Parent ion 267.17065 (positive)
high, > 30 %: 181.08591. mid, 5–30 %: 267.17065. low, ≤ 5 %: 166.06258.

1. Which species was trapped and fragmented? [M+H]+
2. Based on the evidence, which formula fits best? C14H22N2O3
3. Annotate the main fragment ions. 181.08591 C10H13O3+
4. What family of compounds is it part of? Benzene and substituted derivatives / Phenylmethylamines
5. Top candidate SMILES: COc1ccc(CN2CCNCC2)c(OC)c1OC
6. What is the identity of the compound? Trimetazidine
7. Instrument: Orbitrap ID-X
8. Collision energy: 15% (normalized)
